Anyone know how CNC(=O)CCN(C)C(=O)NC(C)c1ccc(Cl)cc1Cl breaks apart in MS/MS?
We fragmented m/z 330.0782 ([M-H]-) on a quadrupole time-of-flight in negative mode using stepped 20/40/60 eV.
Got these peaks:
- large, > 30 %: 245.0252 [C10H11Cl2N2O-]
- medium, 5–30 %: 72.0461 [C3H6NO-] 84.0458 [C4H6NO-] 99.0567 [C4H7N2O-] 115.0871 [C5H11N2O-] 144.9616 [C6H3Cl2-]
- small, ≤ 5 %: 330.0780 [C14H18Cl2N3O2-]
Collision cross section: 177.3
